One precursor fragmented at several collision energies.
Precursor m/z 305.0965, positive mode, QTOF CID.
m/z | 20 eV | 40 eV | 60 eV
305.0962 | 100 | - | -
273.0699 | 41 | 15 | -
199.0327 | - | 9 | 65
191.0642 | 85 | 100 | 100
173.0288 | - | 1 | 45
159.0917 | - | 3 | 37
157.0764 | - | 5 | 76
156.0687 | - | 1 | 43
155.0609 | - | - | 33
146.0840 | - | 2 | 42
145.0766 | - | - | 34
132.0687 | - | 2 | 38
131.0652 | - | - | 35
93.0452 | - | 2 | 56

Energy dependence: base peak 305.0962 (C15H17N2O3S+) at low CE -> 191.0642 (C10H11N2S+) at high CE.
Adduct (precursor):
[M+H]+
Which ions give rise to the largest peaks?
273.0699 C14H13N2O2S+; 199.0327 C11H7N2S+; 191.0642 C10H11N2S+; 132.0687 C8H8N2+; 93.0452 C5H5N2+
Neutral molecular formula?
C15H16N2O3S
Output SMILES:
COC(=O)CCC(=O)Nc1cccnc1-c1csc(C)c1
